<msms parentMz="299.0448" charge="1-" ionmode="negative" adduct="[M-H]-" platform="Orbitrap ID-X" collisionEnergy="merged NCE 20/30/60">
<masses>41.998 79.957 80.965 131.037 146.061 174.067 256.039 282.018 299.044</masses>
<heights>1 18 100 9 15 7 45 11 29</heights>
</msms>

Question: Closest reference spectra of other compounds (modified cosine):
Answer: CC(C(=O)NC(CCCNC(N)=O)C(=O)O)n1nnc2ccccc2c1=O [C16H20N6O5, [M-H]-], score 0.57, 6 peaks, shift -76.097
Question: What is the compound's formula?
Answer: C10H12N4O5S
Question: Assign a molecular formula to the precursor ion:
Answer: C10H11N4O5S-
Question: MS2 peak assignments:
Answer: 282.018 C10H8N3O5S-; 256.039 C9H10N3O4S-; 146.061 C9H8NO-; 80.965 HO3S-; 79.957 O3S-
Question: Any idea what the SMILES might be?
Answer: C1c2cc(N=NC(N)=O)c(O)cc2N(C)C1S(=O)(=O)O
Question: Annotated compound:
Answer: Carbazochrome sulfonic acid
